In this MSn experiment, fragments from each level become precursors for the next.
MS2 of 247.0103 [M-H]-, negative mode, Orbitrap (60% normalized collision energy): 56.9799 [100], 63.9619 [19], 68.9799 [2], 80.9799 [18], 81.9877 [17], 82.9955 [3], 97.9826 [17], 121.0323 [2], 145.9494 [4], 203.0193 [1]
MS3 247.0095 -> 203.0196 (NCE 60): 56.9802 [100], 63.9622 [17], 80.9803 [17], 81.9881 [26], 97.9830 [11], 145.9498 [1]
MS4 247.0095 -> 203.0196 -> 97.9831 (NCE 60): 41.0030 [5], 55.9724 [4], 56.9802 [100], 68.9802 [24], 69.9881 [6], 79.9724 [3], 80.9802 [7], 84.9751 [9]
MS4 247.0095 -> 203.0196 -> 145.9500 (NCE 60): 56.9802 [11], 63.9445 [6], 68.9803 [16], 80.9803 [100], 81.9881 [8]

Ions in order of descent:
C9H11O4S2- -(CO2)-> C8H11O2S2- -(C4H9OS)-> C4H2OS-
C9H11O4S2- -(CO2)-> C8H11O2S2- -(C4H9)-> C4H2O2S2-
Which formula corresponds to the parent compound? C9H12O4S2
What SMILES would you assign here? CC(C)(C)S(=O)(=O)c1ccc(C(=O)O)s1
